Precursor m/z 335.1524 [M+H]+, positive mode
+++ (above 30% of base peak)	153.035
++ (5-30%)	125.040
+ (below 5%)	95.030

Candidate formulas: C16H19FN4O3 (+3.0 ppm), C16H19F5N2 (-5.1 ppm), C24H18N2 (-5.6 ppm), C11H17F3N8O (-7.8 ppm); 54 CHNOPSFCl formulas within 10 ppm
What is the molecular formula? C16H19FN4O3
Fragment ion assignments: 153.035 C8H6FO2+; 125.040 C7H6FO+; 95.030 C6H4F+
Molecular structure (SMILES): COc1ccc(C(=O)N2CCCC(O)(Cn3ccnn3)C2)cc1F
Instrument: Bruker timsTOF Pro 2
Which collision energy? 40 eV
Collision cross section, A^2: 175.8
